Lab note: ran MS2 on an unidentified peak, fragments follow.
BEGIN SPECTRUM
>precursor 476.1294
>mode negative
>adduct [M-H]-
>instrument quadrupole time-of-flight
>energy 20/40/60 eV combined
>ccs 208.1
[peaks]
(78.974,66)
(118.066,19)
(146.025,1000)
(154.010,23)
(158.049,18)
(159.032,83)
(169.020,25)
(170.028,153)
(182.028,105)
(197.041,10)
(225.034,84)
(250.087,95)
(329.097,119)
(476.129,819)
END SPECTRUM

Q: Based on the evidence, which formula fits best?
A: C25H23N3O5S
Q: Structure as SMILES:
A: NS(=O)(=O)c1ccc(CCNC(=O)C(Cc2ccccc2)N2C(=O)c3ccccc3C2=O)cc1
